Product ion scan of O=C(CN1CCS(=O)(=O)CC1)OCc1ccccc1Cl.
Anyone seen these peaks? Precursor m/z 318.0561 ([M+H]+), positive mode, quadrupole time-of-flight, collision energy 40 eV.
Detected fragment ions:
Intense (> 30 %):
125.0158 [C7H6Cl+]
Moderate (5–30 %):
89.0386 [C7H5+]
Faint (≤ 5 %):
99.0000
Ion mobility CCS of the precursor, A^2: 173.7
